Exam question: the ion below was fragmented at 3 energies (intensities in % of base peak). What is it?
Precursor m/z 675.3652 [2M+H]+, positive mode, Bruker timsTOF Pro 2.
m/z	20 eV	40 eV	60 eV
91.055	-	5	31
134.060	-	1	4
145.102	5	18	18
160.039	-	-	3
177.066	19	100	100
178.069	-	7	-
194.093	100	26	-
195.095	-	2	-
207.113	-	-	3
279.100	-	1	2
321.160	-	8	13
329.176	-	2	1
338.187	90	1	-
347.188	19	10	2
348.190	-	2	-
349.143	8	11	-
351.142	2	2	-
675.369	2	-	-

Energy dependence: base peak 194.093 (C9H12N3O2+) at low CE -> 177.066 (C9H9N2O2+) at high CE.
{"fragments": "338.187 C20H24N3O2+; 321.160 C20H21N2O2+; 194.093 C9H12N3O2+; 177.066 C9H9N2O2+; 145.102 C11H13+; 91.055 C7H7+", "formula": "C20H23N3O2", "smiles": "NC(=O)c1cccc(CNC(=O)NC(c2ccccc2)C2CCC2)c1"}
